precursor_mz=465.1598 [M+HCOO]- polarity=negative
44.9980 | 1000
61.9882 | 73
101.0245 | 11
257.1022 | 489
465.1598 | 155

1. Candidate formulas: C16H27ClFN6O2P (+2.5 ppm), C18H28O11 (-3.7 ppm), C23H21FN4O3 (+4.4 ppm), C13H25N8O6P (-4.5 ppm), C15H31ClF2N4OS2 (+4.8 ppm); 88 CHNOPSFCl formulas within 5 ppm
2. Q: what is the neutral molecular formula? C18H28O11
3. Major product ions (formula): 257.1022 C12H17O6-, 44.9980 CHO2-
4. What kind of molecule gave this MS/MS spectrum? Organooxygen compounds / Carbohydrates and carbohydrate conjugates
5. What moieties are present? ester; alcohol; methoxy; glycoside
6. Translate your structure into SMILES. COC(=O)C1=COC(OC2OC(CO)C(O)C(O)C2O)C2C(C)OC(OC)CC12
7. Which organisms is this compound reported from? Cornus officinalis, Sarracenia purpurea, Sarracenia alata
8. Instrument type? Orbitrap ID-X
9. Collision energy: NCE 15%
